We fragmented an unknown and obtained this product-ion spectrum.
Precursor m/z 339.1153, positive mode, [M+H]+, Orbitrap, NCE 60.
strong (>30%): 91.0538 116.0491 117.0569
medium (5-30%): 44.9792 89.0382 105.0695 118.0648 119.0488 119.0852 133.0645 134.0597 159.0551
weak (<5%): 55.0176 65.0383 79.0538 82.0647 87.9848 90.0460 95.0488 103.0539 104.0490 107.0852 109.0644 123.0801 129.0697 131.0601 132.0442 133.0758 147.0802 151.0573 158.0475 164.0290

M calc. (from [M+H]+): 339.1153 - 1.0073 = 338.1080 Da
Only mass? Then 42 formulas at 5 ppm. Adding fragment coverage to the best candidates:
C12H15FN8OS +2.0 ppm, 99%
C19H18N2O2S -2.6 ppm, 99%
C10H20FN6O2PS -2.9 ppm, 100%
Both C19H18N2O2S and C10H20FN6O2PS account for the product ions equally. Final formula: C19H18N2O2S (-2.6 ppm, RDBE 12).
Interpreting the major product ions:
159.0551 C9H7N2O+, loss of C10H12OS
147.0802 C10H11O+, loss of C9H8N2OS
133.0645 C9H9O+, loss of C10H10N2OS
119.0852 C9H11+, loss of C10H8N2O2S
119.0488 C8H7O+, loss of C11H12N2OS
105.0695 C8H9+, loss of C11H10N2O2S
91.0538 C7H7+, loss of C12H12N2O2S
89.0382 C7H5+, loss of C12H14N2O2S
44.9792 CHS+, loss of C18H18N2O2
All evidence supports C19H18N2O2S with the connectivity Cc1ccc(C)c(C(=O)CSc2nnc(-c3ccccc3C)o2)c1.
